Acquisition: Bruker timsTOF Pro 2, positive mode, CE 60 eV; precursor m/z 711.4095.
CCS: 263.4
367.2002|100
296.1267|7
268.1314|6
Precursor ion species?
[2M+Na]+
Formula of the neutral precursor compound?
C20H28N2O3
Formula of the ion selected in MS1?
C40H56N4NaO6+
Sum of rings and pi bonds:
8
Which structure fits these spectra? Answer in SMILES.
COC1(CC(=O)NC(Cc2ccccc2)C(=O)N2CCCC2)CCC1
